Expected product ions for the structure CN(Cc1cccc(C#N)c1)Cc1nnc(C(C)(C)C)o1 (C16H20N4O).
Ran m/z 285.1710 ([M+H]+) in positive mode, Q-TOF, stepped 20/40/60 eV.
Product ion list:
30-100%: 116.0499 [C8H6N+] 159.0922 [C10H11N2+] | 5-30%: 89.0386 [C7H5+]
CCS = 162.9
